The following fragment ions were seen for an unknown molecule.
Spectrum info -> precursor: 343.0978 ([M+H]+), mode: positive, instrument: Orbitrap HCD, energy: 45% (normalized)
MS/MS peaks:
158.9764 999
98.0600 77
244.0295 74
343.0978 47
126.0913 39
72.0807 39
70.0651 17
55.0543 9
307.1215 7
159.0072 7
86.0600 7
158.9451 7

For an [M+H]+ ion, the uncharged species has mass 343.0978 - 1.0073 = 342.0905 Da.
Mass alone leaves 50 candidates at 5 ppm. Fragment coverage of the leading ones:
C10H17F2N4O5P +0.2 ppm, 99%
C11H17ClF2N4O4 -0.3 ppm, 99%
C16H20Cl2N2O2 +1.0 ppm, 99%
C15H20ClN2O3P +1.5 ppm, 99%
Result: C16H20Cl2N2O2 (+1.0 ppm, RDBE 7). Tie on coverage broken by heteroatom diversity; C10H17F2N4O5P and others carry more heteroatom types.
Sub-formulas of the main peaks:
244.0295 C11H12Cl2NO+, loss of C5H9NO
158.9764 C7H5Cl2+, loss of C9H16N2O2
126.0913 C7H12NO+, loss of C9H9Cl2NO
98.0600 C5H8NO+, loss of C11H13Cl2NO
72.0807 C4H10N+, loss of C12H11Cl2NO2
Formula C16H20Cl2N2O2 - structure O=C(C1CN(Cc2ccc(Cl)cc2Cl)CCO1)N1CCCC1.
Spatial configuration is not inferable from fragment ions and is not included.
